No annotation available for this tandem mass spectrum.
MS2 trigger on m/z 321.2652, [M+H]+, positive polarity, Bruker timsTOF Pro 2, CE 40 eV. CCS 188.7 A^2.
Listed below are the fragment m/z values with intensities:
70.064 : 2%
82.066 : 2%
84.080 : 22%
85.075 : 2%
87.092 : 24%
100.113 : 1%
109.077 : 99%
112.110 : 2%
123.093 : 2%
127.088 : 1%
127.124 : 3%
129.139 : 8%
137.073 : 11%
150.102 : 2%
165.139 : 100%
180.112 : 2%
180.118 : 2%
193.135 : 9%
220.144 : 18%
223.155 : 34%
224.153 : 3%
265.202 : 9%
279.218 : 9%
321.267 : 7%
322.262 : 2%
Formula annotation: C18H32N4O
Canonical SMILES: Cc1nn(CC(C)C)c(C)c1CC(=O)N1CC(C)C(N(C)C)C1
Compound: 2-[3,5-dimethyl-1-(2-methylpropyl)-1H-pyrazol-4-yl]-1-[3-(dimethylamino)-4-methylpyrrolidin-1-yl]ethan-1-one
